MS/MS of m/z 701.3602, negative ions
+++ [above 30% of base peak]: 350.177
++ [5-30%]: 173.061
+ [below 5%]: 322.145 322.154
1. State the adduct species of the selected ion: [2M-H]-
2. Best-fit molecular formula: C22H25NO3
3. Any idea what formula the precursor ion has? C44H49N2O6-
4. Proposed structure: CCOc1ccc2c(c1)CN(C(=O)C1CCCc3c(O)cccc31)CC2
5. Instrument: Bruker timsTOF Pro 2
6. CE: stepped 20/40/60 eV
7. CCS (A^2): 265.0
